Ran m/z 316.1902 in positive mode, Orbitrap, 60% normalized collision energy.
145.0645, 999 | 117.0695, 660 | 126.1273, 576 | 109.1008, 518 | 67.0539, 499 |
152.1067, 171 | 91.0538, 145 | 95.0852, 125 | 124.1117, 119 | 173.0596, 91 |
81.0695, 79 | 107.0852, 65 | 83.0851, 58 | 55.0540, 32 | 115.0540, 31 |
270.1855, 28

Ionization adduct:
[M+H]+
Monoisotopic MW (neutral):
315.1834
Possible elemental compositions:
C19H25NO3 (-1.7 ppm), C14H25F4NO2 (+2.5 ppm), C12H22FN7O2 (+3.2 ppm); 11 CHNOPSFCl formulas within 5 ppm
What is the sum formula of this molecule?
C19H25NO3
Lost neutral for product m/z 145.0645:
C9H17NO2
So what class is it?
Phenylpropanoic acids
Name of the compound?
Mitiglinide
Proposed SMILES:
C1C2CCCCC2CN1C(=O)CC(Cc1ccccc1)C(=O)O
